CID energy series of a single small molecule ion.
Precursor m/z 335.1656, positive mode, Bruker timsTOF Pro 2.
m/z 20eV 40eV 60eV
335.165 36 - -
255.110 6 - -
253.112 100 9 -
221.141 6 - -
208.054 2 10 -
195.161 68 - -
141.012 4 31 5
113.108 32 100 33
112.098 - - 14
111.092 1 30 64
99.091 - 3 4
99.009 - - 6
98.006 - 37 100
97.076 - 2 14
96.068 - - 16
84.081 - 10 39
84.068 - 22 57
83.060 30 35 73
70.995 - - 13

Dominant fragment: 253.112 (C11H17N4OS+) at low energy, 98.006 (C4H4NS+) at high energy.
Precursor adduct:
[M+H]+
Top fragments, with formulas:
253.112 C11H17N4OS+; 195.161 C10H19N4+; 141.012 C5H5N2OS+; 113.108 C6H13N2+; 111.092 C6H11N2+; 98.006 C4H4NS+; 97.076 C5H9N2+; 96.068 C5H8N2+
So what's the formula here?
C15H22N6OS
SMILES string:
CCN1CCN(C(=O)NCc2cscn2)CC1c1nccn1C
